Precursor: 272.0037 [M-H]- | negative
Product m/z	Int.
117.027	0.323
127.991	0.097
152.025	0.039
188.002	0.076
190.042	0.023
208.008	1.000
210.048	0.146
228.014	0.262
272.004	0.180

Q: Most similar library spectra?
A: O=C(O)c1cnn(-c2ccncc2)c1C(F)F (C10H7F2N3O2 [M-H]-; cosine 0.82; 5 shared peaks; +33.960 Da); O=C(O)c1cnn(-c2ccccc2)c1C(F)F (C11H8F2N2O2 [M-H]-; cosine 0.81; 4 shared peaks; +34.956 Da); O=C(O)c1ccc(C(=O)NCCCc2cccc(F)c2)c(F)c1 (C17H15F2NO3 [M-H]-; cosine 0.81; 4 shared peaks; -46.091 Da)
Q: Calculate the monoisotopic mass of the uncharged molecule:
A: 273.0117
Q: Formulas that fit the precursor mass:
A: C15H9Cl2N (-0.8 ppm), C10H6ClF2N3O2 (-2.5 ppm), C11H4FN5OS (-4.0 ppm); 16 CHNOPSFCl formulas within 5 ppm
Q: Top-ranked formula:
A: C10H6ClF2N3O2
Q: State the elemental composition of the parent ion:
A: C10H5ClF2N3O2-
Q: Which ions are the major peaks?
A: 228.014 C9H5ClF2N3-, 208.008 C9H4ClFN3-, 117.027 C4H3F2N2-
Q: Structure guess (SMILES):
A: n1cc(C(=O)O)c(C(F)F)n1-c1ncccc1Cl
Q: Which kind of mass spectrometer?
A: Orbitrap ID-X
Q: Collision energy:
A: 15% (normalized)
